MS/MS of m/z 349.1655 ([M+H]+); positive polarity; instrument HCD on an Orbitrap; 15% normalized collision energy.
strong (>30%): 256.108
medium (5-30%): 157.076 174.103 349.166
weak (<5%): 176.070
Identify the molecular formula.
C20H20N4O2
What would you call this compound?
4-{2-[(2-methyl-1H-indol-3-yl)methylene]hydrazino}-4-oxo-N-phenylbutanamide
Proposed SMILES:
Cc1[nH]c2ccccc2c1C=NNC(=O)CCC(=O)Nc1ccccc1
